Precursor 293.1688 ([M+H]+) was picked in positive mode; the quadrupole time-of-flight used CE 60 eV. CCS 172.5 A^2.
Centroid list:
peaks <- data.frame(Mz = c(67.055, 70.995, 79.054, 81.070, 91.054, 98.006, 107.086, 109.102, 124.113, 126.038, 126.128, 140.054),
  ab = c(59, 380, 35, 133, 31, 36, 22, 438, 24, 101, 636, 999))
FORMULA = C16H24N2OS
SMILES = CC(C)c1nc(CC(=O)N2CC3CCCC(C3)C2)cs1
NAME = 1-{3-azabicyclo[3.3.1]nonan-3-yl}-2-[2-(propan-2-yl)-1,3-thiazol-4-yl]ethan-1-one
